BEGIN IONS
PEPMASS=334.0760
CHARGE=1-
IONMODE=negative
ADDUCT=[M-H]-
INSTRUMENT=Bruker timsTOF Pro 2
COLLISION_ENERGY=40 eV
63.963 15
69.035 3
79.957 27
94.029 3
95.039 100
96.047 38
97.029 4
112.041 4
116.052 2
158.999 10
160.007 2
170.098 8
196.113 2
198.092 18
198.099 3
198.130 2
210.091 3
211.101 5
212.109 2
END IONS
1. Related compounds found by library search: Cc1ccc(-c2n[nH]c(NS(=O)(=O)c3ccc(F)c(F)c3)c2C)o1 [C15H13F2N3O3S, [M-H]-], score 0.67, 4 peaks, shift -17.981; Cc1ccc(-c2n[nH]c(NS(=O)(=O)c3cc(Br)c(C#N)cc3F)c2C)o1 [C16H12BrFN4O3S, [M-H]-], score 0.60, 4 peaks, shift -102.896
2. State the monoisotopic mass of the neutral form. 335.0827
3. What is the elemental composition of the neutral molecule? C16H17NO5S
4. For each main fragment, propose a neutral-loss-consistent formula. 158.999 C5H5NO3S-, 79.957 O3S-, 63.963 O2S-
5. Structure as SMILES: Cc1ccccc1C1(NS(=O)(=O)c2cc(C)c(C(=O)O)o2)CC1
6. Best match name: 3-methyl-5-{[1-(2-methylphenyl)cyclopropyl]sulfamoyl}furan-2-carboxylic acid
